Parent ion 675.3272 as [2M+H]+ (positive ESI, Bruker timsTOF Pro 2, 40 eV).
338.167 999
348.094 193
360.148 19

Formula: C20H20FN3O
